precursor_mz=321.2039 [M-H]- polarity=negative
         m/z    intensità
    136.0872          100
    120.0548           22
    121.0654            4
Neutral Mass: 322.2117
Candidate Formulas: C15H26N6O2 (-1.7 ppm), C17H29F3O2 (-2.4 ppm), C12H27FN6O3 (-5.2 ppm), C20H31FS (-5.8 ppm), C13H31N4O3P (-6.8 ppm); 16 CHNOPSFCl formulas within 10 ppm
Formula: C15H26N6O2
Groups: amide, urea
Smiles: n12c(C(C)C)nnc1C(C)N(C(=O)NC(C)C(=O)N(C)C)CC2
Instrument: Bruker timsTOF Pro 2
Collision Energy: 60 eV
Ccs: 191.2
